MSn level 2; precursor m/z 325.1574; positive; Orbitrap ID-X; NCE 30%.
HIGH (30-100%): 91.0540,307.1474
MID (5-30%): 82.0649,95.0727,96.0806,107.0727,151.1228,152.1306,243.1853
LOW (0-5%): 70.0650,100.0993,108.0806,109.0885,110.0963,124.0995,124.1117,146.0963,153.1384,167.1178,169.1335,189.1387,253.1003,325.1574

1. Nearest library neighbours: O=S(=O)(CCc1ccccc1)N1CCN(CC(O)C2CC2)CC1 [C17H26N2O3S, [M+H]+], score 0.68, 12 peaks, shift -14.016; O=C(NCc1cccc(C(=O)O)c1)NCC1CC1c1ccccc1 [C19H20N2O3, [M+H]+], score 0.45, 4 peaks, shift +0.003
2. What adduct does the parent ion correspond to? [M+H]+
3. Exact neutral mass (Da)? 324.1508
4. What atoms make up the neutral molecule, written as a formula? C16H24N2O3S
5. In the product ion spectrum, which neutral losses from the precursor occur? H2O (water) to 307.1474
6. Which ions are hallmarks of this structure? 91.0540 = benzyl/tropylium
7. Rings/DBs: 6
8. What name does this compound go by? 1-cyclopropyl-2-(4-phenylmethanesulfonylpiperazin-1-yl)ethan-1-ol
9. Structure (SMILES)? C1CN(S(=O)(=O)Cc2ccccc2)CCN1CC(O)C1CC1
